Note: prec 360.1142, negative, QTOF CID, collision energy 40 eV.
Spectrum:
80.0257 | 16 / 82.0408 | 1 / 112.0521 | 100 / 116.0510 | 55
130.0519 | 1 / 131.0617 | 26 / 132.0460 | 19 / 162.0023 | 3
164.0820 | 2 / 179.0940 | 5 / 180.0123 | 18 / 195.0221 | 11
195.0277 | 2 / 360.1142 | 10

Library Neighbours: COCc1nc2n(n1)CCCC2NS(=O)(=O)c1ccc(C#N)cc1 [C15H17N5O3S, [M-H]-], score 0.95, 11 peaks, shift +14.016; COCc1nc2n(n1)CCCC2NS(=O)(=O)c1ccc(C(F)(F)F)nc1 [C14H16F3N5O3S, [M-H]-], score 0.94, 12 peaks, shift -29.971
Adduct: [M-H]-
Formula: C16H19N5O3S
Groups: methoxy, nitrile, sulfonamide, benzene ring
Smiles: c1(S(=O)(=O)NC2CCCn3nc(COC)nc32)ccc(C#N)cc1C
